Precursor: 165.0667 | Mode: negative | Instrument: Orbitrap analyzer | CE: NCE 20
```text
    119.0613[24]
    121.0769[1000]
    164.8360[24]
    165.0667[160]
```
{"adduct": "[M-H]-", "neutral_mass": "166.0742", "formula": "C8H10N2O2", "neutral_losses": "CO2 (carbon dioxide) to 121.0769", "smiles": "O=C(O)c1n[nH]c2c1CCCC2"}
